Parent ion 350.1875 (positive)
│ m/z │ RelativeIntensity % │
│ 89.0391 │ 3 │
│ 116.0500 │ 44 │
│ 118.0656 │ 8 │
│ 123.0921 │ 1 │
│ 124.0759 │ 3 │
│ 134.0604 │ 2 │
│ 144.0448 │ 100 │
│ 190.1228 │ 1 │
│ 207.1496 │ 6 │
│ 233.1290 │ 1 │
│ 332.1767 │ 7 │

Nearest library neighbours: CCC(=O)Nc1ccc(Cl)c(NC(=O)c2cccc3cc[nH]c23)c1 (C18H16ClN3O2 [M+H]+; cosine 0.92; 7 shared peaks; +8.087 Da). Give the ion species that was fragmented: [M+H]+. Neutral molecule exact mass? 349.1790. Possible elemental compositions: C9H26F2N7O3P (-0.2 ppm), C15H29Cl2N5 (+0.6 ppm), C21H23N3O2 (+3.4 ppm), C13H27N5O4S (+5.3 ppm); 37 CHNOPSFCl formulas within 10 ppm. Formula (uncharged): C21H23N3O2. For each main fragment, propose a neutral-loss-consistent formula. 332.1767 C21H22N3O+, 207.1496 C12H19N2O+, 144.0448 C9H6NO+, 118.0656 C8H8N+, 116.0500 C8H6N+. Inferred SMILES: Cc1ccc(NC(=O)c2cccc3cc[nH]c23)cc1NC(=O)C(C)(C)C. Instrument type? Bruker timsTOF Pro 2. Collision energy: 40 eV. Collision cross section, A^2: 191.1.
